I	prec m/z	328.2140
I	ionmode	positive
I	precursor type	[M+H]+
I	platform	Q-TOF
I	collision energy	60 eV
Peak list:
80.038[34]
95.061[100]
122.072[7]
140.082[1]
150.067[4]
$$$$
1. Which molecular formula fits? C18H25N5O
2. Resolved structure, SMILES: Cc1ccc(C(CNC(=O)c2cnc(N(C)C)cn2)N(C)C)cc1
